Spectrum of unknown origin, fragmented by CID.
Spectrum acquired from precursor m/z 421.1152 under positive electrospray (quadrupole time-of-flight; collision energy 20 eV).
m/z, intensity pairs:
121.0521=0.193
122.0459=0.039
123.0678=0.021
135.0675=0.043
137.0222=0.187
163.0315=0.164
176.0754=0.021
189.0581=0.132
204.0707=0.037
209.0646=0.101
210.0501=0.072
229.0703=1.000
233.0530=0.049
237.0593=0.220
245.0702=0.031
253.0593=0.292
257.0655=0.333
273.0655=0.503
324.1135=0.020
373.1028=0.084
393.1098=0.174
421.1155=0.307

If [M+H]+ is correct, the neutral compound is 421.1152 - 1.0073 = 420.1079 Da.
formula_candidates=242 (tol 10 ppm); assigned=C17H12F4N8O; error=+2.2 ppm; rdbe=14
Assign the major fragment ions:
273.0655 C12H9F4N2O+, loss of C5H4N6
253.0593 C12H8F3N2O+, loss of C5H5FN6
233.0530 C12H7F2N2O+, loss of C5H6F2N6
163.0315 C8H4FN2O+, loss of C9H9F3N6
122.0459 C4H4N5+, loss of C13H9F4N3O
Proposed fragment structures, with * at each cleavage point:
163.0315 *c1nc(-c2ccc(F)cc2)no1
122.0459 *c1nccn2nnnc12
Solution: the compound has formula C17H12F4N8O and SMILES Fc1ccc(-c2noc(C3(C(F)(F)F)CCN(c4nccn5nnnc45)C3)n2)cc1.
Alternative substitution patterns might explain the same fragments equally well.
